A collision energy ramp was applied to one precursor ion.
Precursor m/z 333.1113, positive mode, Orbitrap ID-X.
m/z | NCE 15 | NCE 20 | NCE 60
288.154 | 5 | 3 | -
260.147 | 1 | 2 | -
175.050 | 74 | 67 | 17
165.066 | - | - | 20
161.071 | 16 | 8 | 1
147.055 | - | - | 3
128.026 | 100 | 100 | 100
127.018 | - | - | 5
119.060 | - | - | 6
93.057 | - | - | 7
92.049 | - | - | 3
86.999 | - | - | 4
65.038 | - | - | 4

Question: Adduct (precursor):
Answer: [M+H]+
Question: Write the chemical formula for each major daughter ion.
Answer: 175.050 C9H7N2O2+; 128.026 C6H7ClN+
Question: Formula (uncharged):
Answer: C16H17ClN4O2
Question: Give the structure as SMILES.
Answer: O=c1[nH]c2ccc(C(=O)N(C)Cc3cc(Cl)cn3C)cc2n1C
Question: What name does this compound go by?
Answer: N-[(4-chloro-1-methyl-1H-pyrrol-2-yl)methyl]-N,3-dimethyl-2-oxo-2,3-dihydro-1H-1,3-benzodiazole-5-carboxamide
